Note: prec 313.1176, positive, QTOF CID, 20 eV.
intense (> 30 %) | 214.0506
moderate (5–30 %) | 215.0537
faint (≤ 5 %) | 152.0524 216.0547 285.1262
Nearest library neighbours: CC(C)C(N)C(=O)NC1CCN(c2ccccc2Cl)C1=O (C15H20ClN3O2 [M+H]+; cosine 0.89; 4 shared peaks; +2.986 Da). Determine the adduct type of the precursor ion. [M+H-CH3OH]+. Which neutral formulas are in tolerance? C18H20N2O5 (-2.0 ppm), C22H20N2S (+5.3 ppm), C11H20ClF3N6O (+7.6 ppm); 71 CHNOPSFCl formulas within 10 ppm. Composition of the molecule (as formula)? C18H20N2O5. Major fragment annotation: 285.1262 C16H17N2O3+, 214.0506 C12H8NO3+. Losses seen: CO (carbon monoxide) to 285.1262. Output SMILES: CCC(C)(NC(=O)c1cccc(NC(=O)c2ccco2)c1)C(=O)OC.
